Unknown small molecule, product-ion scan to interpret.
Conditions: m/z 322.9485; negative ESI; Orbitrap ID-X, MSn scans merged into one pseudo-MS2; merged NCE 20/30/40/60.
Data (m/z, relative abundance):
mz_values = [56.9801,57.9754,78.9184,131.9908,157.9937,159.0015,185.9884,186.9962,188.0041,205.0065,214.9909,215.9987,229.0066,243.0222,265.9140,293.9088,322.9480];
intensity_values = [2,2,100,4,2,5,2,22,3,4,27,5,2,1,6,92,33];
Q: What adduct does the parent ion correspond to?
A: [M-H]-
Q: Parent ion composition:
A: C12H8BrN2O2S-
Q: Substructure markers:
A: 78.9184 = bromide
Q: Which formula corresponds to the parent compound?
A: C12H9BrN2O2S
Q: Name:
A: 7-bromo-8-ethoxy[1]benzothieno[2,3-d]pyrimidin-4(3H)-one
Q: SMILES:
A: CCOc1c(Br)ccc2c1sc1nc[nH]c(=O)c12
